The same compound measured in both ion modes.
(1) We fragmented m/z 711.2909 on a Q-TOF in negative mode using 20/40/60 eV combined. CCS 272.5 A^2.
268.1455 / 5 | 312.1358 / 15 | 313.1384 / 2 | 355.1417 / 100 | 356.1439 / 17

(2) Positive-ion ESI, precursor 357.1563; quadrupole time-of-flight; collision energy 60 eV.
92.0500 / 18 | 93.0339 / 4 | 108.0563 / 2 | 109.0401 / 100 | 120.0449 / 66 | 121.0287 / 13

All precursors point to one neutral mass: 356.1491 from 711.2909 as [2M-H]-; 356.1490 from 357.1563 as [M+H]+.
{"formula": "C18H20N4O4", "fragments": "from the [M+H]+ precursor, 121.0287 C7H5O2+, 120.0449 C7H6NO+, 109.0401 C5H5N2O+, 93.0339 C6H5O+, 92.0500 C6H6N+", "smiles": "C1CN(C(=O)c2ccc(NC(=O)c3cc(C)[nH]n3)cc2)CCC1C(=O)O"}
